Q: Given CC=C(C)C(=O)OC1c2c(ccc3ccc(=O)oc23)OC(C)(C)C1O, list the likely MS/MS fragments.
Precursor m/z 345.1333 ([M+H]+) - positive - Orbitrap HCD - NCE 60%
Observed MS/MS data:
55.0540;100, 59.0490;6, 83.0489;15, 91.0540;8, 107.0490;10, 128.0619;5, 131.0491;8, 147.0441;10
159.0441;4, 161.0235;6, 175.0394;30, 189.0184;5, 191.0340;5, 203.0708;7
